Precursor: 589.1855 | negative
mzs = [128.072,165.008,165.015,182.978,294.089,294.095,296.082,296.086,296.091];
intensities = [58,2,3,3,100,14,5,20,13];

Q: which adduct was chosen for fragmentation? [2M-H]-
Deduce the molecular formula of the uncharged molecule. C15H18ClNO3
Resolved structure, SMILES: C(Cc1ccc(Cl)cc1)C(=O)N1CCCCC1C(=O)O
MS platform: Bruker timsTOF Pro 2
Energy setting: stepped 20/40/60 eV
Collision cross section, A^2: 236.8
